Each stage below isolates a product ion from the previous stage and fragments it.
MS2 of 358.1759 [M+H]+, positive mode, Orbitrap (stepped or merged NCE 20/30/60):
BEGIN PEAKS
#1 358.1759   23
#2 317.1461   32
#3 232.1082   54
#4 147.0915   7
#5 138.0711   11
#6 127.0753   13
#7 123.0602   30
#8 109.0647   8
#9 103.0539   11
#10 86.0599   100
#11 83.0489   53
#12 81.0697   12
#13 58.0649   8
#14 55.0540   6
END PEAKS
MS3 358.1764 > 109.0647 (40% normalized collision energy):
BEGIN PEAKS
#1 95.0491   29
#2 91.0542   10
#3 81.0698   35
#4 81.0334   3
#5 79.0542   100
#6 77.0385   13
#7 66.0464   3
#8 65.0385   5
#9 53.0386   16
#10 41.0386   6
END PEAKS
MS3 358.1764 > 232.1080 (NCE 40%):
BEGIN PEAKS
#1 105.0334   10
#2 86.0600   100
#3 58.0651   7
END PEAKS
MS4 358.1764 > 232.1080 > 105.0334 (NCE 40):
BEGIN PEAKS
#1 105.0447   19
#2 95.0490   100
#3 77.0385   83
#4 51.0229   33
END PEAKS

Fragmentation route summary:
C19H24N3O4+ -(C12H15N3O3)-> C7H9O+
C19H24N3O4+ -(C7H10O2)-> C12H14N3O2+ -(C5H9N3O)-> C7H5O+
formula	C19H23N3O4
smiles	O=C(CCC1CCOC1)N1CCOCC1c1noc(-c2ccccc2)n1
